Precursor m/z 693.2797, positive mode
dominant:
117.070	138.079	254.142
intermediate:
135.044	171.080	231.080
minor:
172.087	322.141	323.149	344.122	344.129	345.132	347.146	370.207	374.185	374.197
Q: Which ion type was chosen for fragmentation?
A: [2M+H]+
Q: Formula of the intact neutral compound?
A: C18H22N2O3S
Q: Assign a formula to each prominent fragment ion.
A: 138.079 C7H10N2O+; 117.070 C9H9+
Q: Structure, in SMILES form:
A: CCS(=O)(=O)Nc1ccc(NC2CCc3ccccc32)cc1OC
Q: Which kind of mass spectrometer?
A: Bruker timsTOF Pro 2
Q: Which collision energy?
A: 40 eV
Q: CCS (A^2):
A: 252.2
